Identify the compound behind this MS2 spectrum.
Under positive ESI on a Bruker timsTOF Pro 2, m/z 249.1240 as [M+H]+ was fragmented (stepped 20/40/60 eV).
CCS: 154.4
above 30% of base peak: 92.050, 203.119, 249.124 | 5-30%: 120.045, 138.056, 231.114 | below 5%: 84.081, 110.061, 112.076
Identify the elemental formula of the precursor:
C13H17N2O3+
Losses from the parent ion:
H2O (water) to 231.114, CH2O2 (formic acid (or H2O + CO)) to 203.119
Anyone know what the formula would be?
C13H16N2O3
Write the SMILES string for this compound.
Cc1cccc(C(=O)N2CCC(C)(C(=O)O)C2)n1
Compound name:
3-methyl-1-(6-methylpyridine-2-carbonyl)pyrrolidine-3-carboxylic acid
